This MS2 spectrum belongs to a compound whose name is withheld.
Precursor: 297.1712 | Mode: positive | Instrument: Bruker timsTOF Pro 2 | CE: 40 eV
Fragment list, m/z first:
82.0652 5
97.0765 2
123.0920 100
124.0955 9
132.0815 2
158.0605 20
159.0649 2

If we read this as [M+H]+, the neutral should be 297.1712 - 1.0073 = 296.1639 Da.
How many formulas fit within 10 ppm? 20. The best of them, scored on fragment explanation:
C17H20N4O +0.7 ppm, 93%
C14H21FN4O2 -3.1 ppm, 77%
C12H20F4N4 +5.1 ppm, 90%
C10H17FN10 +5.9 ppm, 93%
No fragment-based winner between C17H20N4O and C10H17FN10; C17H20N4O is assigned (+0.7 ppm, RDBE 10).
What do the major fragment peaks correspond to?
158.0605 C10H8NO+, loss of C7H13N3
123.0920 C7H11N2+, loss of C10H10N2O
The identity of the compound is Cc1c(C(C)NC(=O)c2cn(C)c3ccccc23)cnn1C, formula C17H20N4O.
Because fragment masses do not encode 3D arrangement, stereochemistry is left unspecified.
